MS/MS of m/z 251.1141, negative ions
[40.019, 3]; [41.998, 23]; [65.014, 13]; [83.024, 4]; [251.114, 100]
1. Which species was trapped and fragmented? [M-H]-
2. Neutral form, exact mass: 252.1222
3. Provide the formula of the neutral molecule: C11H16N4O3
4. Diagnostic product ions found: 41.998 = cyanate
5. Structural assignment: O=C1CC(C(=O)NCCCN2CCCC2=O)=NN1
6. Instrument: Orbitrap ID-X
7. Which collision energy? merged NCE 20/45/60
